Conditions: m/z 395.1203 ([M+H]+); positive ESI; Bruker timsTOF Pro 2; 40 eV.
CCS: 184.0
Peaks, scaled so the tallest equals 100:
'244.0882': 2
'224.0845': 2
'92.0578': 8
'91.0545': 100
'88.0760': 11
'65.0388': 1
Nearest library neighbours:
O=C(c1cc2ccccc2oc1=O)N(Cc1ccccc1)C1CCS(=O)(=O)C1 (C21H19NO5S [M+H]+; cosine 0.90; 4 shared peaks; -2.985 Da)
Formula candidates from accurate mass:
C11H23N8O2PS2 (+1.8 ppm), C19H23ClN2O3S (+3.1 ppm), C13H24F2O9S (+5.4 ppm), C13H18N10OS2 (+6.0 ppm); 185 CHNOPSFCl formulas within 10 ppm
Which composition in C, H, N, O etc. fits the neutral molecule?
C19H23ClN2O3S
Key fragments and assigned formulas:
91.0545 C7H7+; 88.0760 C4H10NO+
Elucidated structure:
O=S(=O)(Cc1ccccc1)NCC(c1ccccc1Cl)N1CCOCC1
